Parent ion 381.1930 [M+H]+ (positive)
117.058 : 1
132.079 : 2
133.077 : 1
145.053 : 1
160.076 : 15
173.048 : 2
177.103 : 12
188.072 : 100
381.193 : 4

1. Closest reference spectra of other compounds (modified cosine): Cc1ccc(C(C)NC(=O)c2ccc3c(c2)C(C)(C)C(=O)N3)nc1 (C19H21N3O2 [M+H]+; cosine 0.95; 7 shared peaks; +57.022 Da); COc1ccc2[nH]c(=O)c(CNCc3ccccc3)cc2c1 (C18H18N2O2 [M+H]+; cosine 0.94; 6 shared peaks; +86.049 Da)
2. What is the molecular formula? C21H24N4O3
3. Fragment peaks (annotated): 188.072 C11H10NO2+; 177.103 C10H13N2O+; 160.076 C10H10NO+
4. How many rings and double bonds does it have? 12
5. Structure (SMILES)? CC1(C)C(=O)Nc2cc(C(=O)NCc3cccc(N4CCOCC4)n3)ccc21
6. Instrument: Bruker timsTOF Pro 2
7. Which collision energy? 40 eV
8. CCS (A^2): 200.2
